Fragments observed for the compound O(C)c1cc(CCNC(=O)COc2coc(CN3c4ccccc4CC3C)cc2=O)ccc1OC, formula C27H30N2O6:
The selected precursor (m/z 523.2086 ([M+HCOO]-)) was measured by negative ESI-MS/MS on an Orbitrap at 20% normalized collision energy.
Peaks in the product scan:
# abundant (> 30 %)
269.128, 477.203
# less abundant (5–30 %)
44.998, 132.081, 304.117
